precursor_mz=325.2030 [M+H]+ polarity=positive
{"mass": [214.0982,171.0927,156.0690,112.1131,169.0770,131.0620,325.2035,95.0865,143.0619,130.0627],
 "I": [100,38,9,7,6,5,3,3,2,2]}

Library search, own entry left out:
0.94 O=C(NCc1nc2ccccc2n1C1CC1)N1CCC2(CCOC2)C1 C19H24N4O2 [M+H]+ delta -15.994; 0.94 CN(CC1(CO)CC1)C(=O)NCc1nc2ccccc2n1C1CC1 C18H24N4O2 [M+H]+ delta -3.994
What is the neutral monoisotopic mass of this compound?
324.1950
Based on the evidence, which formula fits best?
C19H24N4O
Fragment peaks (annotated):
214.0982 C12H12N3O+; 171.0927 C11H11N2+; 156.0690 C10H8N2+
What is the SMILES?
O=C(NCc1nc2ccccc2n1C1CC1)N1CCCC2(CC2)C1
Instrument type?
Bruker timsTOF Pro 2
CE:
20/40/60 eV combined
CCS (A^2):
183.2
